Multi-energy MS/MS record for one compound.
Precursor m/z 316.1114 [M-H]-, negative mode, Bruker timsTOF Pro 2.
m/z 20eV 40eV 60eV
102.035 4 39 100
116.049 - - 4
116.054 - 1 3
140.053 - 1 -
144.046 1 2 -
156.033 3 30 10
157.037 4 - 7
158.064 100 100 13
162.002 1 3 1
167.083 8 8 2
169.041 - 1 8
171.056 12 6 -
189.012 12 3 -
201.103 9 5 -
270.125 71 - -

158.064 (C7H12NOS-) rules the low-energy spectrum, and 102.035 (C7H4N-) rules the high-energy one.
1. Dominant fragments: 270.125 C15H16N3O2-; 189.012 C9H5N2OS-; 171.056 C10H7N2O-; 158.064 C7H12NOS-; 156.033 C9H4N2O-; 102.035 C7H4N-
2. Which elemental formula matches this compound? C16H19N3O2S
3. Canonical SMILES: CC(C)CNC(=O)C1CSCN1C(=O)c1cccc(C#N)c1
